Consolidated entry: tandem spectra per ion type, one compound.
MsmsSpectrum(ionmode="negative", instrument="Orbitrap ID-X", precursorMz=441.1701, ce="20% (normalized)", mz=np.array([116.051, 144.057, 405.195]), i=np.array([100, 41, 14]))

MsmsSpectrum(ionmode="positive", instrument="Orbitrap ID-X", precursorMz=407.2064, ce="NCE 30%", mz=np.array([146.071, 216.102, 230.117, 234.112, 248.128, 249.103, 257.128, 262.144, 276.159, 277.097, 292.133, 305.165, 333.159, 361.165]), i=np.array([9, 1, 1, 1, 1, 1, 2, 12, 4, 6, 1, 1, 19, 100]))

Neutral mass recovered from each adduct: 406.2007 from 441.1701 as [M+Cl]-, 406.1991 from 407.2064 as [M+H]+.
Q: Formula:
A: C23H26N4O3
Q: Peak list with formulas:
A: from the [M+H]+ precursor, 361.165 C21H21N4O2+, 333.159 C21H21N2O2+, 277.097 C17H13N2O2+, 262.144 C15H20NO3+, 146.071 C8H8N3+
Q: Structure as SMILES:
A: CC1(C)CC(=O)C2=C(C1)NC(C)=C(C(=O)OCC)C2c1cn(-c2ccccc2)nn1
